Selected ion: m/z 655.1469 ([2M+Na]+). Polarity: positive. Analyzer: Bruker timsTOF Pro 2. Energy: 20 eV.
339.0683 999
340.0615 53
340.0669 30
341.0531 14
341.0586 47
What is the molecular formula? C15H13FN4OS.
